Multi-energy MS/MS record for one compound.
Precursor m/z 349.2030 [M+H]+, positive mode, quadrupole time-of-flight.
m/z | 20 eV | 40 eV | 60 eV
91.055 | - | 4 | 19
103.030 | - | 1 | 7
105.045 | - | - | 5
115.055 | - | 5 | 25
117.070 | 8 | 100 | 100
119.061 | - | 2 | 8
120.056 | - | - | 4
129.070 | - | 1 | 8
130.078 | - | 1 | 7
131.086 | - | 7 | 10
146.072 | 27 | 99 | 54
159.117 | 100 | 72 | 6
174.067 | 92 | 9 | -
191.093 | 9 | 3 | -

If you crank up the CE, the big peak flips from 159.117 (C12H15+) to 117.070 (C9H9+).
FRAGMENTS: 174.067 C9H8N3O+, 159.117 C12H15+, 146.072 C8H8N3+, 131.086 C10H11+, 117.070 C9H9+, 115.055 C9H7+, 91.055 C7H7+
FORMULA: C21H24N4O
SMILES: CN(CC(=O)NC1CCC(C)(C)c2ccccc21)c1ccc(C#N)cn1
